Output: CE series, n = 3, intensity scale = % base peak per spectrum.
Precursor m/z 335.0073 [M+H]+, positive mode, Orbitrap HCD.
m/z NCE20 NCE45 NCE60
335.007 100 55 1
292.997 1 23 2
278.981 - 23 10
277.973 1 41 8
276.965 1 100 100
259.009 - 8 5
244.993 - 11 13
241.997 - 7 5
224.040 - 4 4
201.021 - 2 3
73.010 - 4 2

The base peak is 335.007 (C15H12ClN2OS2+) when the collision energy is low and 276.965 (C12H6ClN2S2+) when it is high.
Identify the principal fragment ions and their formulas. 292.997 C13H10ClN2S2+; 278.981 C12H8ClN2S2+; 276.965 C12H6ClN2S2+; 244.993 C12H6ClN2S+. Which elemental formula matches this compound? C15H11ClN2OS2. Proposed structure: CC(=O)CSc1ncnc2scc(-c3ccc(Cl)cc3)c12.
